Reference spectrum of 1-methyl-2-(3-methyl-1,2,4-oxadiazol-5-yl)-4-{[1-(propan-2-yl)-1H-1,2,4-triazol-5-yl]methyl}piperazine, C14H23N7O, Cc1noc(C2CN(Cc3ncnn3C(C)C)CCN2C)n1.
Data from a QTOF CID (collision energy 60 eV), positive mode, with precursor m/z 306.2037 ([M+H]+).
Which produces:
67.0420: 2
68.0504: 2
70.0658: 10
80.0504: 5
82.0657: 34
83.0612: 37
84.0813: 3
95.0612: 4
96.0689: 9
97.0764: 13
98.0843: 42
111.0921: 100
